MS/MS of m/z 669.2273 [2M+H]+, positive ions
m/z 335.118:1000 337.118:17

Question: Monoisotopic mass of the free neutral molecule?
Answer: 334.1100
Question: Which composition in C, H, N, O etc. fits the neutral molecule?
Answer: C15H18N4O3S
Question: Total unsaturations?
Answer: 9
Question: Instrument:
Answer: Bruker timsTOF Pro 2
Question: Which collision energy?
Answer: 20 eV
Question: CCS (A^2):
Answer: 243.7
